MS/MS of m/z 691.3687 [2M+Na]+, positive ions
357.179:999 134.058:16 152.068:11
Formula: C18H26N2O4
Fragments: 357.179 C18H26N2NaO4+
Smiles: CC(C)c1ccccc1OCCNC(=O)N1CCCC(C(=O)O)C1
Name: (3R)-1-({2-[2-(propan-2-yl)phenoxy]ethyl}carbamoyl)piperidine-3-carboxylic acid
Instrument: Bruker timsTOF Pro 2
Collision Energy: stepped 20/40/60 eV
Ccs: 248.2
